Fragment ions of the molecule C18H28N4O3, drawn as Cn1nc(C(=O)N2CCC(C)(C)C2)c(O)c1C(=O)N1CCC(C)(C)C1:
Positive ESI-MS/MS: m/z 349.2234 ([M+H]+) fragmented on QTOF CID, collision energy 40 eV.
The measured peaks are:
| m/z | rel. int. | ion |
|---|---|---|
| 100.1127 | 3 | C6H14N+ |
| 151.0143 | 70 | C6H3N2O3+ |
| 153.1027 | 2 |  |
| 169.0250 | 3 |  |
| 250.1195 | 100 | C12H16N3O3+ |
| 268.1299 | 7 |  |
